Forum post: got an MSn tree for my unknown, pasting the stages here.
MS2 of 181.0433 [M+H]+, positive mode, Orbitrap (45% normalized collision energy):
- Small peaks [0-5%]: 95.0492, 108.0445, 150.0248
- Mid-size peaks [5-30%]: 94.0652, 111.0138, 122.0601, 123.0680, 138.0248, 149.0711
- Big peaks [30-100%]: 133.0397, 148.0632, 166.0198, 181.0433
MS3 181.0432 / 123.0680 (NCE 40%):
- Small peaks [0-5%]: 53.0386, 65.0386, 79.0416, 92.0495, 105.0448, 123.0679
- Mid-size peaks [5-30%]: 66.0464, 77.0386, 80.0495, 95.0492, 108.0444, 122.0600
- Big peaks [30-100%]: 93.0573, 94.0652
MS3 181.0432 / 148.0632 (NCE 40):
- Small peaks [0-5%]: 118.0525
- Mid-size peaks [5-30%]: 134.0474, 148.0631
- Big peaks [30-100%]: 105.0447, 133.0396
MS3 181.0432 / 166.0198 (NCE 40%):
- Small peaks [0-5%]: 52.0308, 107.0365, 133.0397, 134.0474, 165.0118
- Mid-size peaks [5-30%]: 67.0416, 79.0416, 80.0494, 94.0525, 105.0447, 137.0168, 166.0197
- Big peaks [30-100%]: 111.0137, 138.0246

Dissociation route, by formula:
C8H9N2OS+, minus HS gives C8H8N2O+
C8H9N2OS+, minus CH3 gives C7H6N2OS+
FORMULA	C8H8N2OS
SMILES	COc1ccc2[nH]c(=S)[nH]c2c1
